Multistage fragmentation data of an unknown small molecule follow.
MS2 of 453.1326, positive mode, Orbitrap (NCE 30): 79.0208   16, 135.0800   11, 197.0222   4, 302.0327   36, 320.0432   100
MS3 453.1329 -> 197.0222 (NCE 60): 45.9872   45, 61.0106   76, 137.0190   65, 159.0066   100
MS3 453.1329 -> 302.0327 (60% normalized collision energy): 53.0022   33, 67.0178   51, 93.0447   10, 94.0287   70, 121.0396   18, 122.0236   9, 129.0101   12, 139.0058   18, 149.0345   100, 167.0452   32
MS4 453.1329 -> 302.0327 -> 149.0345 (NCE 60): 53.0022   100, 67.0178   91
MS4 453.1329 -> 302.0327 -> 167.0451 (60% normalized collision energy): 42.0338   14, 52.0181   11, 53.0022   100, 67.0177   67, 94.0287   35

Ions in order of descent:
C23H22ClN4O4+ -(C9H13NO)-> C14H9ClN3O3+ -(C7H4ClNO)-> C7H5N2O2+
What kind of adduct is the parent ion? [M+H]+
Top-ranked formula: C23H21ClN4O4
Can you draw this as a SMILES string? COc1ccccc1CCNC(=O)c1cn(C)c2c(=O)n(-c3ccc(Cl)cc3)c(=O)[nH]c12
